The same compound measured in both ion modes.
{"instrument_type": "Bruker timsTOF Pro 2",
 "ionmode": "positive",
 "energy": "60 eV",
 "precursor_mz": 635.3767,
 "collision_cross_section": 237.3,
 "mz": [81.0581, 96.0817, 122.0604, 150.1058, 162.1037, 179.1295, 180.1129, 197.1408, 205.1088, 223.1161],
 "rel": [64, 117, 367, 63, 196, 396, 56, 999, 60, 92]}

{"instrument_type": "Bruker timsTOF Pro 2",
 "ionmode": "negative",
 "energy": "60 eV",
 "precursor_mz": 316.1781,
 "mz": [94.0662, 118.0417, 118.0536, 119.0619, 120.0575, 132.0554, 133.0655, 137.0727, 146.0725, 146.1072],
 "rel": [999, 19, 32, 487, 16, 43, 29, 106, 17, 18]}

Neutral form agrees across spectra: 317.1847 from 635.3767 as [2M+H]+, 317.1854 from 316.1781 as [M-H]-.
FORMULA	C16H23N5O2
FRAGMENTS	from the [M-H]- precursor, 137.0727 C7H9N2O-; 132.0554 C7H6N3-; 119.0619 C7H7N2-; 118.0536 C7H6N2-; 94.0662 C6H8N-
SMILES	Cc1cc(C)c(C(=O)NCC2CC(c3nncn3C)CC2O)[nH]1
